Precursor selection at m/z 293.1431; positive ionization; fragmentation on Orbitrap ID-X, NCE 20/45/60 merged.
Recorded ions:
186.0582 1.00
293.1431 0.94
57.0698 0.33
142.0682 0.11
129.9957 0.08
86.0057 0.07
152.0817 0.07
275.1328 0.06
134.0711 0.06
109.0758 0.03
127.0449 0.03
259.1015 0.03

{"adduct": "[M+H]+", "neutral_losses": "H2O (water) to 275.1328", "formula": "C14H20N4OS", "smiles": "CCc1nn(C)cc1NC(=O)c1csc(C(C)(C)C)n1"}
